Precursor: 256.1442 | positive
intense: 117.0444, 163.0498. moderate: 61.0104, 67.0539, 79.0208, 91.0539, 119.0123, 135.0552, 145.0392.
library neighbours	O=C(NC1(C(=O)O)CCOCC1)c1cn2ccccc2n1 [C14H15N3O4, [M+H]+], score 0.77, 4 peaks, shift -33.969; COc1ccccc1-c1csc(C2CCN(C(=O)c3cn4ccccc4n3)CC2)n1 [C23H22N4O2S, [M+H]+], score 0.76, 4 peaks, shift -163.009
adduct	[M+H-H2O]+
formula	C15H19N3O2
smiles	O=C(NCC(O)C1CCCC1)c1cc2cccnc2[nH]1
instrument	Orbitrap ID-X
collision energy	NCE 60
